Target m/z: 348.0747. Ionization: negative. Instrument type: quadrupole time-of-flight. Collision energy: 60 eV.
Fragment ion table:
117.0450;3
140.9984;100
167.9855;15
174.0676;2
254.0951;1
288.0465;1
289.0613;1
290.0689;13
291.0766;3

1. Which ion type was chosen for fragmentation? [M-H]-
2. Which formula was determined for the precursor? C16H15ClN3O4-
3. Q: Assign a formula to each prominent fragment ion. 290.0689 C14H13ClN3O2-, 167.9855 C7H3ClNO2-, 117.0450 C7H5N2-
4. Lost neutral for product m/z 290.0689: C2H2O2
5. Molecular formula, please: C16H16ClN3O4
6. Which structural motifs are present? carboxylic acid, amide, benzene ring, pyrazole, aryl chloride
7. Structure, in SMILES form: O=C(O)COc1ccc(NC(=O)c2cnn3c2CCCC3)cc1Cl
